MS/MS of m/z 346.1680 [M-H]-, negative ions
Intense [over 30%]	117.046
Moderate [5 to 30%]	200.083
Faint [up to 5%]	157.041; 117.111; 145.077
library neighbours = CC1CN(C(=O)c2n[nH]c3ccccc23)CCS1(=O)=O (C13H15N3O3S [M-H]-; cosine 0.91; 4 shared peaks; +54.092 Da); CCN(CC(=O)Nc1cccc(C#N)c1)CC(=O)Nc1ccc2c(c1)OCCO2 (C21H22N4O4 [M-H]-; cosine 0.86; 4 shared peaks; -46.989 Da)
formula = C20H21N5O
fragments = 200.083 C11H10N3O-, 157.041 C9H5N2O-, 117.046 C7H5N2-
groups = amide, secondary amine, nitrile, benzene ring, imidazole
smiles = CCn1c(C(C)NCC(=O)Nc2ccc(C#N)cc2)nc2ccccc21
instrument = Bruker timsTOF Pro 2
collision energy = 40 eV
ccs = 190.2
